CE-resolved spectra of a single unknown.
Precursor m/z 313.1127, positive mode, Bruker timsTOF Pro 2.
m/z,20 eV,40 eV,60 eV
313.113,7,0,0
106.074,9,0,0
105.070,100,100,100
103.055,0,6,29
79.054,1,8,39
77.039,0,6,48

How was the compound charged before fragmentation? [M+H]+. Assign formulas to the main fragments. 105.070 C8H9+; 103.055 C8H7+; 79.054 C6H7+; 77.039 C6H5+. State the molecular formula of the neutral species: C16H16N4OS. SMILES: Cc1cccc(CS(=O)Cc2nnnn2-c2ccccc2)c1. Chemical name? 5-{[(3-methylphenyl)methanesulfinyl]methyl}-1-phenyl-1H-1,2,3,4-tetrazole.
